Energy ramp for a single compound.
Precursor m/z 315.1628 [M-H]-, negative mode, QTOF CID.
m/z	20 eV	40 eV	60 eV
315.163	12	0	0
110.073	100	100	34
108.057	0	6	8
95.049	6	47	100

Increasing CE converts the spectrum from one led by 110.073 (C5H8N3-) to one led by 95.049 (C6H7O-).
Q: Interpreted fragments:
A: 110.073 C5H8N3-; 95.049 C6H7O-
Q: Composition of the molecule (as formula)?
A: C17H21FN4O
Q: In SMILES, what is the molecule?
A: N(C(=O)N1CCCC1Cc1ccc(F)cc1)c1cc(C)nn1C
